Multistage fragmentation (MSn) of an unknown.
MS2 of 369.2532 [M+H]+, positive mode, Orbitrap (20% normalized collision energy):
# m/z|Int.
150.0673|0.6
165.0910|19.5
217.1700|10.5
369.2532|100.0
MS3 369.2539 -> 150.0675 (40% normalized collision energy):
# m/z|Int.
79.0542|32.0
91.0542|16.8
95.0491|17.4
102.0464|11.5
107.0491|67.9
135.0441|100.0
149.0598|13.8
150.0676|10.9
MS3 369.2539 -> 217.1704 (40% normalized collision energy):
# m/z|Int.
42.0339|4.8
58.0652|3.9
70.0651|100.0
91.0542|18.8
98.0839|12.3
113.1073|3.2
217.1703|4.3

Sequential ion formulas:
C23H33N2O2+ -(C14H23N2)-> C9H10O2+
C23H33N2O2+ -(C9H12O2)-> C14H21N2+
Provide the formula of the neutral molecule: C23H32N2O2. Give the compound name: Cutamesine. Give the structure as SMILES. COc1ccc(CCN2CCN(CCCc3ccccc3)CC2)cc1OC.
